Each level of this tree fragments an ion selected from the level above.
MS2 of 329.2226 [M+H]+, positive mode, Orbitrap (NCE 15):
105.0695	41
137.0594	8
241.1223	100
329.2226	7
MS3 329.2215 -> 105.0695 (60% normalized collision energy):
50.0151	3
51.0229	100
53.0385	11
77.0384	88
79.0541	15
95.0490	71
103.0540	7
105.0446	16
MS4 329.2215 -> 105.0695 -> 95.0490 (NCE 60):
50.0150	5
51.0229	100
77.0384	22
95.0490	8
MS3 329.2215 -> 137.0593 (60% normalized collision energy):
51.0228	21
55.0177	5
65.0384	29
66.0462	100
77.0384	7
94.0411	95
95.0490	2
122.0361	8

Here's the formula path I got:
C20H29N2O2+ -(C12H20N2O2)-> C8H9+
C20H29N2O2+ -(C12H20N2)-> C8H9O2+
Formula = C20H28N2O2
Smiles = C(COc1ccc(CNCCN(C)C)cc1OC)c1ccccc1
